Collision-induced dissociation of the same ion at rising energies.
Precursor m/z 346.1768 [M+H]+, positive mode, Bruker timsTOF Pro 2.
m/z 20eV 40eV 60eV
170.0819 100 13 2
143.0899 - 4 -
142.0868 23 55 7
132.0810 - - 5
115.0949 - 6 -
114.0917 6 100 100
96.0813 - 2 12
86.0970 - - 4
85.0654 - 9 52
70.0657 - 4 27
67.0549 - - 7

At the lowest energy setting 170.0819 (C8H12NO3+) is the base peak; at the highest, 114.0917 (C6H12NO+) is.
Fragment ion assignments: 170.0819 C8H12NO3+; 142.0868 C7H12NO2+; 114.0917 C6H12NO+; 96.0813 C6H10N+; 85.0654 C5H9O+; 70.0657 C4H8N+
Elemental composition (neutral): C18H23N3O4
Top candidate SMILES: O=C(CN1CCCCC(O)C1=O)NCCN1C(=O)Cc2ccccc21
